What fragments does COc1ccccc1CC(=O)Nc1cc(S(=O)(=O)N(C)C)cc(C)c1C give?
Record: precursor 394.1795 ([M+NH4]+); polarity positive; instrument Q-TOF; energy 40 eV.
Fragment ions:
121.0642 100 C8H9O+
225.1154 50
225.1111 38
91.0539 31 C7H7+
134.0977 26 C9H12N+
240.1363 19
240.1435 16
241.1397 16
208.1108 16
225.1044 15 C11H17N2OS+
208.1066 15
240.1394 14 C16H18NO+
Ion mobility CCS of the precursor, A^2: 282.0
